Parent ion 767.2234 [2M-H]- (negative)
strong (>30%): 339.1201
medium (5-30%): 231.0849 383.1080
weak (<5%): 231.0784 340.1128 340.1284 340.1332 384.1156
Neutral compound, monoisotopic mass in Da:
384.1155
Molecular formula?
C17H21FN2O5S
Annotated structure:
Cc1cc(C(=O)O)c(F)c(S(=O)(=O)N2CCC3(CCN(C)C3=O)CC2)c1
What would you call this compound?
2-fluoro-5-methyl-3-({2-methyl-1-oxo-2,8-diazaspiro[4.5]decan-8-yl}sulfonyl)benzoic acid
MS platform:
Bruker timsTOF Pro 2
CE:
40 eV
CCS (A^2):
266.4
